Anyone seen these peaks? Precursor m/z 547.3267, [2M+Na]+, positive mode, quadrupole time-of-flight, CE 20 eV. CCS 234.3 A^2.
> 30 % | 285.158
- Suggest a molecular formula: C15H22N2O2
- Peak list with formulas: 285.158 C15H22N2NaO2+
